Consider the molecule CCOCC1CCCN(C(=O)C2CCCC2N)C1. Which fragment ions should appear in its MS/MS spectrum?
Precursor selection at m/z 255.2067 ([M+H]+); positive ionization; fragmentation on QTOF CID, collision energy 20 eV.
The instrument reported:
(144.1390) 100 C8H18NO+
(255.2073) 83 C14H27N2O2+
(238.1811) 16 C14H24NO2+
(112.0763) 9 C6H10NO+
(98.0968) 6 C6H12N+
(237.1966) 3 C14H25N2O+
(170.1181) 2 C9H16NO2+
